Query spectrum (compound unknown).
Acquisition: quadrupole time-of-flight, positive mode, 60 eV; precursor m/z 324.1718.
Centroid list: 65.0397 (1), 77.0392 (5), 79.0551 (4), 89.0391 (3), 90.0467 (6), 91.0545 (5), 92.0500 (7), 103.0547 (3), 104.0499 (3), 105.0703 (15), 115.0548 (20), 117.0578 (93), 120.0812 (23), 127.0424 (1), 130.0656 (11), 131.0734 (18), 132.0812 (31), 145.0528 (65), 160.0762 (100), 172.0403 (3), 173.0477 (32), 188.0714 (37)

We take [M+H]+, so the intact neutral weighs 324.1718 - 1.0073 = 323.1645 Da.
Exam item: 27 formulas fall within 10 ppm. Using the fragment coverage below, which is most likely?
C16H22FN3O3 0.0 ppm, 99%
C17H26NO3P -1.6 ppm, 99%
C18H26ClNO2 -2.1 ppm, 84%
C19H21N3O2 +3.5 ppm, 99%
C16H25N3O2S -6.9 ppm, 98%
Equal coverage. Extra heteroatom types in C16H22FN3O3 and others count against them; C19H21N3O2 stands (+3.5 ppm, RDBE 11).
Consistent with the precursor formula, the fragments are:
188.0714 C11H10NO2+, loss of C8H12N2
173.0477 C10H7NO2+, loss of C9H15N2
160.0762 C10H10NO+, loss of C9H12N2O
145.0528 C9H7NO+, loss of C10H15N2O
132.0812 C9H10N+, loss of C10H12N2O2
131.0734 C9H9N+, loss of C10H13N2O2
120.0812 C8H10N+, loss of C11H12N2O2
117.0578 C8H7N+, loss of C11H15N2O2
115.0548 C9H7+, loss of C10H15N3O2
Result: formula C19H21N3O2, SMILES Cc1ccc(C(C)NC(=O)c2ccc3c(c2)C(C)(C)C(=O)N3)nc1
